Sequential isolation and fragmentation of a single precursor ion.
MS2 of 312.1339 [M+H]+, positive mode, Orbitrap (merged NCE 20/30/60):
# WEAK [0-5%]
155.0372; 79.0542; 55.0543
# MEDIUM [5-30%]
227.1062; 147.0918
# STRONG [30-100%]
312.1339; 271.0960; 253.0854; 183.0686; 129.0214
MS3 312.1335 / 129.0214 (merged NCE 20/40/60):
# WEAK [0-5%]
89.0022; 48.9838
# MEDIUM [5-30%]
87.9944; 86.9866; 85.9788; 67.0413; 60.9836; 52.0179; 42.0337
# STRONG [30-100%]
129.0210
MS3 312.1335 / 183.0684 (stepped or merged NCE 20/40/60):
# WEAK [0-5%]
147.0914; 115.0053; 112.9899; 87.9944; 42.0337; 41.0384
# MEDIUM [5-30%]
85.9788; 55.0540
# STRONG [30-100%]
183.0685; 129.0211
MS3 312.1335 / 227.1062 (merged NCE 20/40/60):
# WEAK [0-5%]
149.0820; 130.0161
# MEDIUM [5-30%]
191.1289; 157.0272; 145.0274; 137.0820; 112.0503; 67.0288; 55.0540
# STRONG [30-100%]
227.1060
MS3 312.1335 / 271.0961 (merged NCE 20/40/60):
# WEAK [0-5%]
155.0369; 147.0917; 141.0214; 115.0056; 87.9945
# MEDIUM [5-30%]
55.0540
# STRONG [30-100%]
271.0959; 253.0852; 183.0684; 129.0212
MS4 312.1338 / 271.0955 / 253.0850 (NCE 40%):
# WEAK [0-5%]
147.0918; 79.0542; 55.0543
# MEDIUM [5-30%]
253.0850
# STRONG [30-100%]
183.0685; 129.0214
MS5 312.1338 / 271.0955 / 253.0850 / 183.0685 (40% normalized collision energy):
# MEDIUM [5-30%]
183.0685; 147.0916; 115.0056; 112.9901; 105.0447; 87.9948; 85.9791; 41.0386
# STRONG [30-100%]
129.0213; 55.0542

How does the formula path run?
C12H19ClN7O+, minus C2H3N3O gives C10H16ClN4+
C12H19ClN7O+, minus C3H5 gives C9H14ClN7O+, minus H2O gives C9H12ClN7+
- Determine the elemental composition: C12H18ClN7O
- SMILES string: C1CCCCN(c2nc(N)c(C(=O)N=C(N)N)nc2Cl)C1
- Which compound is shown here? n,n-hexamethyleneamiloride
